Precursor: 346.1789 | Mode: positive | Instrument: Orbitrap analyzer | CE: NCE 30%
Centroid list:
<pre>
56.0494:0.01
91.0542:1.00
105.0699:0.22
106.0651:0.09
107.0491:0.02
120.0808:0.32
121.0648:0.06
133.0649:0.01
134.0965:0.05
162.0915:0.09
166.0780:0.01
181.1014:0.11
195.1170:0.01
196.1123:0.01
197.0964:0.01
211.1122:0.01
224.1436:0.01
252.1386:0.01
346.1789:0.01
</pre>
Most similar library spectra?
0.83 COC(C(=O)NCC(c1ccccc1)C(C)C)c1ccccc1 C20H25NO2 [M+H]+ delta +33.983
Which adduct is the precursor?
[M+H]+
What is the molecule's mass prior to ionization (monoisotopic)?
345.1729
Possible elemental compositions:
C14H29ClFNO5 (-0.6 ppm), C18H24ClN5 (-1.2 ppm), C12H25F2N3O6 (+1.4 ppm), C23H23NO2 (-3.6 ppm), C14H25FN5O2P (-4.0 ppm); 24 CHNOPSFCl formulas within 5 ppm
Elemental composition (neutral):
C23H23NO2
Can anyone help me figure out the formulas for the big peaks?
181.1014 C14H13+, 162.0915 C10H12NO+, 134.0965 C9H12N+, 121.0648 C8H9O+, 120.0808 C8H10N+, 106.0651 C7H8N+, 105.0699 C8H9+, 91.0542 C7H7+
Structure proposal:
O(c1ccccc1)C(C)C(=O)N(Cc1ccccc1)Cc1ccccc1
